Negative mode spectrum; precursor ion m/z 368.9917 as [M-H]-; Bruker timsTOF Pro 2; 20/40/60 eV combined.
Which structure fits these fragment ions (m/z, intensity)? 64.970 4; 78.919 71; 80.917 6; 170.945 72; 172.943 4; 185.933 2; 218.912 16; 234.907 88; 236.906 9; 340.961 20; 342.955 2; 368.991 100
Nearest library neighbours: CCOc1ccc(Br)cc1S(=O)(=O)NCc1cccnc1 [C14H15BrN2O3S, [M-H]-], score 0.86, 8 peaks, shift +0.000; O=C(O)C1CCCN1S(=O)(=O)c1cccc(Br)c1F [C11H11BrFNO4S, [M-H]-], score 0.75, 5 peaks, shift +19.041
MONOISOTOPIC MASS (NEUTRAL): 369.9987
Proposed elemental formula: C14H15BrN2O3S
Product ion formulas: 340.961 C12H10BrN2O3S-; 234.907 C6H4BrO3S-; 218.912 C6H4BrO2S-; 170.945 C6H4BrO-; 78.919 Br-; 64.970 HO2S-
Degree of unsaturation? 8
Structure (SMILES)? O=S(=O)(NCc1ccncc1)c1cc(Br)ccc1OCC
Annotated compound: 5-bromo-2-ethoxy-N-[(pyridin-4-yl)methyl]benzene-1-sulfonamide
